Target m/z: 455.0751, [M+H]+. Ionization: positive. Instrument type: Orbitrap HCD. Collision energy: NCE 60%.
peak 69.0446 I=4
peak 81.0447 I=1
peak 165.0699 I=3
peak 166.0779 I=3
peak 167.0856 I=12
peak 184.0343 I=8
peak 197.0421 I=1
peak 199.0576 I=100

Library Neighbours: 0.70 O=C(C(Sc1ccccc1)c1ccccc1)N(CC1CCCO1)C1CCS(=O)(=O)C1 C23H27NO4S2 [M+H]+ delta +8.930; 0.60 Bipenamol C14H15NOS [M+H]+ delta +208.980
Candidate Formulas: C24H20Cl2N2OS (+1.1 ppm), C25H17F3OS2 (+1.2 ppm), C14H11F5N6O6 (+4.0 ppm); 207 CHNOPSFCl formulas within 5 ppm
Formula: C24H20Cl2N2OS
Precursor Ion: C24H21Cl2N2OS+
Fragments: 199.0576 C13H11S+, 184.0343 C12H8S+, 69.0446 C3H5N2+
Class: Thioethers / Aryl thioethers
Name: Fenticonazole
Smiles: Clc1ccc(C(Cn2ccnc2)OCc2ccc(Sc3ccccc3)cc2)c(Cl)c1
